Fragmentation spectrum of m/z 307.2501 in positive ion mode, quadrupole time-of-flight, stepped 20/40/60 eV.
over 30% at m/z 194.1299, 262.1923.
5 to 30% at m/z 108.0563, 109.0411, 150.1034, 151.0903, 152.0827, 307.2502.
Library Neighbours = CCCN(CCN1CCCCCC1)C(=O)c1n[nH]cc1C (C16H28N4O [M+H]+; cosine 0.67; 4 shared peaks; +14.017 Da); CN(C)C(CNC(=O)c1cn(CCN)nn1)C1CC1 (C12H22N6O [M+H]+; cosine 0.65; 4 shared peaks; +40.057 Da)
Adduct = [M+H]+
Neutral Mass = 306.2420
Candidate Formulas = C14H31FN4O2 (-0.9 ppm), C15H35N2O2P (-2.6 ppm), C17H30N4O (+2.8 ppm), C16H34O5 (+7.2 ppm); 7 CHNOPSFCl formulas within 10 ppm
Formula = C17H30N4O
Fragments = 262.1923 C15H24N3O+; 194.1299 C10H16N3O+; 109.0411 C5H5N2O+
Neutral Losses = C2H7N (dimethylamine or ethylamine) to 262.1923
Smiles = Cc1cc(C(=O)N(CCN(C)C)C2CCCC2)nn1C(C)C
Name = N-cyclopentyl-N-[2-(dimethylamino)ethyl]-5-methyl-1-(propan-2-yl)-1H-pyrazole-3-carboxamide
